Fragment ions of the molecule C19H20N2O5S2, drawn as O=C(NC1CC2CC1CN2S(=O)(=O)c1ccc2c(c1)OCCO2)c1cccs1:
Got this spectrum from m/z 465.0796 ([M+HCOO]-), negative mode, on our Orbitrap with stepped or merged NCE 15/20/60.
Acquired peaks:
mz,intensity,formula
419.0741,58,
335.0695,2,C15H15N2O5S-
214.0170,2,C8H8NO4S-
199.0059,2,C8H7O4S-
150.0313,2,
82.9954,100,C4H3S-
44.9976,35,
